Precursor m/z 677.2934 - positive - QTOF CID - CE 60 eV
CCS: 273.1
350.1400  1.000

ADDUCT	[2M+Na]+
FORMULA	C16H25NO4S
FRAGMENTS	350.1400 C16H25NNaO4S+
